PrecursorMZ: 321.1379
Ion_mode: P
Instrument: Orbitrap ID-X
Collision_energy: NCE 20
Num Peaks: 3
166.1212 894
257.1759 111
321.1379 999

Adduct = [M+H]+
Neutral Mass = 320.1307
Formula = C15H20N4O2S
Smiles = Cc1nc(N(C)C)nc(C)c1NS(=O)(=O)Cc1ccccc1
